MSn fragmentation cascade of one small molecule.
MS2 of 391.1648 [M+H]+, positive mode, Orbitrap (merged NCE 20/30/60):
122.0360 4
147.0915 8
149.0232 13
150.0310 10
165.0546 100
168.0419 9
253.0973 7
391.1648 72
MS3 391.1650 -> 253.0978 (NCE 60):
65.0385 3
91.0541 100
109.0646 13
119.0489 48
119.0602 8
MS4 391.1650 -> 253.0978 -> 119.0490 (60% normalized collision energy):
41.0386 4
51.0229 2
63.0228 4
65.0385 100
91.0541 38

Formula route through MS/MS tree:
C23H23N2O4+ -(C8H10O2)-> C15H13N2O2+ -(C7H6N2O)-> C8H7O+
FORMULA: C23H22N2O4
SMILES: COc1cccc(OC)c1C(=O)Nc1cccc(NC(=O)c2ccccc2C)c1
